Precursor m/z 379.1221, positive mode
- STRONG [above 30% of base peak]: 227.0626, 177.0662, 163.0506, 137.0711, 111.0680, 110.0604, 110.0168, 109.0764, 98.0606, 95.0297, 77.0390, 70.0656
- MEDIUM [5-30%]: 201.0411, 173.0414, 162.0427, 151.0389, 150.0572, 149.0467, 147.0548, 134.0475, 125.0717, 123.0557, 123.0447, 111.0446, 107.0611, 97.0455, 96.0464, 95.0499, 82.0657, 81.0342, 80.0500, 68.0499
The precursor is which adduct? [M+H]+
Formulas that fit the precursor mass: C14H17F3N4O5 (-0.7 ppm), C17H16F2N4O4 (+2.3 ppm), C14H22F4O5S (+6.4 ppm); 142 CHNOPSFCl formulas within 10 ppm
Best-fit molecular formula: C17H16F2N4O4
For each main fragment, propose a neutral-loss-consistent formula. 177.0662 C9H9N2O2+; 163.0506 C8H7N2O2+; 109.0764 C6H9N2+
The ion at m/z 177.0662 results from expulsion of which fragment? C8H8F2N2O2
Q: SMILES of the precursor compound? COc1cc(-c2noc(Cn3cnc(C)c(C)c3=O)n2)ccc1OC(F)F
Which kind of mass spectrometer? Bruker timsTOF Pro 2
Which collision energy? 60 eV
CCS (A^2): 197.7
